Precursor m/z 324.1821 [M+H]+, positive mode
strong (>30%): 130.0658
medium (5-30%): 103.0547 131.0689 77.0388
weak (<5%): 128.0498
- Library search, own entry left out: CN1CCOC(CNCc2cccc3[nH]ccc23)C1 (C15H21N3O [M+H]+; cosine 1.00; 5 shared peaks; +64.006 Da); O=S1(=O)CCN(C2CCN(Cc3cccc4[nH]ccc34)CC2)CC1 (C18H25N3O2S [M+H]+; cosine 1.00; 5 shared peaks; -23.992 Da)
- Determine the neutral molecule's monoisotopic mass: 323.1746
- Elemental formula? C18H21N5O
- Any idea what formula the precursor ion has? C18H22N5O+
- Diagnostic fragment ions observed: 77.0388 = phenyl
- Structure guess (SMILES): NC(=O)c1cnn2c1CC(CNCc1cccc3[nH]ccc13)CC2
- Instrument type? Bruker timsTOF Pro 2
- Collision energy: 60 eV
- CCS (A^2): 175.2
